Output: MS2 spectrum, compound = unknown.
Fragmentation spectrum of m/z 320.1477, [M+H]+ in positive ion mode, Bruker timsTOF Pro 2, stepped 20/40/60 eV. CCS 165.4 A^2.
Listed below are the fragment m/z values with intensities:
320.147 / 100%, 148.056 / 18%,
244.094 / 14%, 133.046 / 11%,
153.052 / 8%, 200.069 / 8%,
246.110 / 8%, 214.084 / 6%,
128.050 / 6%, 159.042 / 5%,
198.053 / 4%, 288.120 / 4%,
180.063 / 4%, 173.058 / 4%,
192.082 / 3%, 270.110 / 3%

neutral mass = 319.1395
precursor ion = C15H21F3NO3+
fragments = 288.120 C14H17F3NO2+; 246.110 C12H15F3NO+; 244.094 C12H13F3NO+; 214.084 C11H11F3N+; 200.069 C10H9F3N+; 198.053 C10H7F3N+; 173.058 C9H8F3+; 159.042 C8H6F3+
neutral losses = CH4O (methanol) to 288.120, C3H6O2 (C3H6O2 (methyl acetate or propionic acid)) to 246.110
formula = C15H20F3NO3
rdbe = 5
groups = alcohol; methoxy; tertiary amine; benzene ring; morpholine; trifluoromethyl
name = (2R)-1-methoxy-3-{2-[2-(trifluoromethyl)phenyl]morpholin-4-yl}propan-2-ol
smiles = COCC(O)CN1CCOC(c2ccccc2C(F)(F)F)C1
